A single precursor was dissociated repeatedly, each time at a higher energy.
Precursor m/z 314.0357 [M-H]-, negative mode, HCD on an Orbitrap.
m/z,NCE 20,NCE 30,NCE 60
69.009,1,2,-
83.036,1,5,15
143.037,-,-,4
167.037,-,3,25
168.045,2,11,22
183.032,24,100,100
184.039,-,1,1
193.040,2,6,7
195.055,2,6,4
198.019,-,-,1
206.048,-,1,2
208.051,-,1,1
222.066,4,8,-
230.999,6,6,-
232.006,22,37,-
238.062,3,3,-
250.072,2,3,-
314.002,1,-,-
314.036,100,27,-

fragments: 232.006 C11H6NO3S-, 83.036 C2H3N4-
formula: C13H9N5O3S
smiles: c1cc2c3c(cccc3c1S(=O)(=O)Nc1ncn[nH]1)C(=O)N2
